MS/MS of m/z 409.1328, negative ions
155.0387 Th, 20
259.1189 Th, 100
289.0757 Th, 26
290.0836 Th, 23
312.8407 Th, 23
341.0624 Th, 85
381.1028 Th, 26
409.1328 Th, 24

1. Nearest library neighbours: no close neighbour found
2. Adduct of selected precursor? [M-H]-
3. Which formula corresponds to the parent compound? C21H22N4O3S
4. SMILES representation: CCn1c(CNC(=O)c2ccc(OC)cc2)nnc1SCC(=O)c1ccccc1
5. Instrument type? Orbitrap ID-X
6. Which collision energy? NCE 30
